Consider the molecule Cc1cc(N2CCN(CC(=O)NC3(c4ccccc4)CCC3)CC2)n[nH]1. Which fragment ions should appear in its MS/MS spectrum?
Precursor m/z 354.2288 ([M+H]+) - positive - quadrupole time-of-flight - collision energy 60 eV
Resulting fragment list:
91.055;100 "C7H7+",
103.055;84 "C8H7+",
116.063;22 "C9H8+",
124.088;19 "C6H10N3+",
131.086;24 "C10H11+",
136.088;14 "C7H10N3+",
149.083;26 "C7H9N4+",
164.106;59 "C10H14NO+"
